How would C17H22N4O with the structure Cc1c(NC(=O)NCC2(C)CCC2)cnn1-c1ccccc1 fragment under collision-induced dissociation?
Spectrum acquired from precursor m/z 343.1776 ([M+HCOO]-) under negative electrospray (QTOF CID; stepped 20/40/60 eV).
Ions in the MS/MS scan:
<peaks>
* 297.1707 <100>
* 172.0879 <43>
* 145.0762 <6>
* 130.0528 <7>
</peaks>
CCS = 202.2
